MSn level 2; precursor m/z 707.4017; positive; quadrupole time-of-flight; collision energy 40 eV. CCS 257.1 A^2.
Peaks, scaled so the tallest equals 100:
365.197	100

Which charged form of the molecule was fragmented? [2M+Na]+. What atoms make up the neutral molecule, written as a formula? C19H26N4O2. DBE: 9.
